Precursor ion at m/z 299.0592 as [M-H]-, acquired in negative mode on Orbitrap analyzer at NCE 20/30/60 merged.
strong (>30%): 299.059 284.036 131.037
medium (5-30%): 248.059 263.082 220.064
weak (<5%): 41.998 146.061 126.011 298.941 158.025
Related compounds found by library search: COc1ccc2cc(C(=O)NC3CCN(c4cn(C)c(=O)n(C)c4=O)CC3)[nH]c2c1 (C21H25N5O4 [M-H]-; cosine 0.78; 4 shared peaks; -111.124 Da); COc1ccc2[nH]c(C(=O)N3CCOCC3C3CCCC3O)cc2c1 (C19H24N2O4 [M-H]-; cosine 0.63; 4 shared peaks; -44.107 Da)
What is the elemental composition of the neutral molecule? C16H13ClN2O2
Fragmentation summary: 284.036 C15H9ClN2O2-; 263.082 C16H11N2O2-; 248.059 C15H8N2O2-
Do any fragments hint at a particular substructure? 41.998 = cyanate
Which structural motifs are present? amide, methoxy, benzene ring, indole, aryl chloride
So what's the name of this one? N-(2-chlorophenyl)-5-methoxy-1H-indole-2-carboxamide
Structure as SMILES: COc1ccc2[nH]c(C(=O)Nc3ccccc3Cl)cc2c1
